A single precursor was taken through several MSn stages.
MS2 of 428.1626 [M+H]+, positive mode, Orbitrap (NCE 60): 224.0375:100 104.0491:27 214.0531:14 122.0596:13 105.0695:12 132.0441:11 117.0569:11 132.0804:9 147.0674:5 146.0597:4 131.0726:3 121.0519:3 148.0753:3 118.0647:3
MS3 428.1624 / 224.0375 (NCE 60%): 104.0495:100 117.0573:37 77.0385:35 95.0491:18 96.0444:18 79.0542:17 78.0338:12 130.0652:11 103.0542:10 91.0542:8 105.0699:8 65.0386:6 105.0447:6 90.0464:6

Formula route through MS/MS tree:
C22H26N3O4S+, minus C12H16N2O gives C10H10NO3S+
1. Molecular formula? C22H25N3O4S
2. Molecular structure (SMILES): CC(=O)c1ccc(N2CCN(C(=O)c3cccc(N4CCCS4(=O)=O)c3)CC2)cc1
